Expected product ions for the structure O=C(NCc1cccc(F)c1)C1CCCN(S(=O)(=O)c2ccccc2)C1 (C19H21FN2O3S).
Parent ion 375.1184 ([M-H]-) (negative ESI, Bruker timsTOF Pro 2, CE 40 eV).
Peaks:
major (> 30 %) at m/z 141.0021 [C6H5O2S-], 224.0754 [C11H14NO2S-].
moderate (5–30 %) at m/z 156.0122 [C6H6NO2S-], 77.0402 [C6H5-], 182.0279 [C8H8NO2S-].
minor (≤ 5 %) at m/z 63.9621 [O2S-], 93.0360.
